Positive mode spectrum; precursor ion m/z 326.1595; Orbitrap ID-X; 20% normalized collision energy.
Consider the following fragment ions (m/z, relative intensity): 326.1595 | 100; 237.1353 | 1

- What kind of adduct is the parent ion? [M+H]+
- Which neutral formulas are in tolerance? C16H23NO6 (-1.0 ppm), C15H18F3N5 (+2.4 ppm), C17H24FNO2S (+3.2 ppm), C9H20FN7O5 (+3.8 ppm); 15 CHNOPSFCl formulas within 5 ppm
- Give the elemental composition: C16H23NO6
- Assigned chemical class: Organoheterocyclic compounds > Pyrrolizines
- Natural-product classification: Alkaloids > Ornithine alkaloids > Pyrrolizidine alkaloids
- Structure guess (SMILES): CC1C(=O)OC2CCN3CC=C(COC(=O)C(C)(O)C1(C)O)C23
- What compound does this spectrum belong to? monocrotaline
- Dominant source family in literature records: Fabaceae
